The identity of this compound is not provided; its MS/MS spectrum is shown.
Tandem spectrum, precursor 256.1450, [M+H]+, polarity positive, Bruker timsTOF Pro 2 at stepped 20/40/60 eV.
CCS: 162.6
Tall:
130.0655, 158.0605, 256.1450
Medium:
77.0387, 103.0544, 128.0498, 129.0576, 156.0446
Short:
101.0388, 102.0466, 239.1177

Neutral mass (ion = [M+H]+): 256.1450 - 1.0073 = 255.1377 Da.
For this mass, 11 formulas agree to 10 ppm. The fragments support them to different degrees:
C7H19ClFN7 +1.1 ppm, 56%
C15H17N3O +2.2 ppm, 99%
C8H14FN9 +8.2 ppm, 48%
Note: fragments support C15H17N3O best. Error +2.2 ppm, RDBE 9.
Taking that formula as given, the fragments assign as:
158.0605 C10H8NO+, loss of C5H10N2
156.0446 C10H6NO+, loss of C5H12N2
130.0655 C9H8N+, loss of C6H10N2O
129.0576 C9H7N+, loss of C6H11N2O
128.0498 C9H6N+, loss of C6H12N2O
77.0387 C6H5+, loss of C9H13N3O; phenyl
Everything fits CC1CN(C(=O)c2cccc3ncccc23)CCN1, a C15H17N3O molecule.
